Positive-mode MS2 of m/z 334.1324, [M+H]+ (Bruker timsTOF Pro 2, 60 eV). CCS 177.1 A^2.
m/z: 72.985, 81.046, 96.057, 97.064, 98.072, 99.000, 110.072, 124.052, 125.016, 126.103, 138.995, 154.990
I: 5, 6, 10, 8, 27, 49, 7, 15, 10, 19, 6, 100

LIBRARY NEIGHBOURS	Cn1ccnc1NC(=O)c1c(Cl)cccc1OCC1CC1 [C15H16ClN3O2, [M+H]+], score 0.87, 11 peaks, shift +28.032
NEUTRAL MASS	333.1244
CANDIDATE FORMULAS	C8H22ClFN7O2P (+1.8 ppm), C17H20ClN3O2 (+2.2 ppm), C11H22ClF2N3O4 (-4.7 ppm), C10H14F3N9O (-6.7 ppm); 59 CHNOPSFCl formulas within 10 ppm
FORMULA	C17H20ClN3O2
PRECURSOR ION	C17H21ClN3O2+
FRAGMENTS	154.990 C7H4ClO2+; 126.103 C6H12N3+; 99.000 C5H4Cl+; 98.072 C4H8N3+; 96.057 C4H6N3+
DIAGNOSTIC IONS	125.016 = chlorobenzyl
GROUPS	amide; benzene ring; pyrazole; aryl chloride
NAME	2-chloro-6-(cyclopropylmethoxy)-N-(1-ethyl-4-methyl-1H-pyrazol-5-yl)benzamide
SMILES	CCn1ncc(C)c1NC(=O)c1c(Cl)cccc1OCC1CC1
